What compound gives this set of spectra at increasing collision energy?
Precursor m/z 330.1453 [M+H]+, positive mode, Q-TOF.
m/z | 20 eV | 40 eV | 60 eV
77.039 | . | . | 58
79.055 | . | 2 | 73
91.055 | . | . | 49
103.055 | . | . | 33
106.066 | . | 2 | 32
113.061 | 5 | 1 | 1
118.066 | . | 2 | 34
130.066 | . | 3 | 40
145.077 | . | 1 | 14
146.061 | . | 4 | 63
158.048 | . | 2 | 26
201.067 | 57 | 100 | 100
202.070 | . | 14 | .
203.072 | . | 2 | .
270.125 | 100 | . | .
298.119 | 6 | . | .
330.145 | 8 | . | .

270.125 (C15H16N3O2+) rules the low-energy spectrum, and 201.067 (C11H9N2O2+) rules the high-energy one.
FORMULA	C17H19N3O4
SMILES	COC(=O)C1(NC(=O)c2cc(=O)n(-c3ccc(C)cc3)[nH]2)CCC1
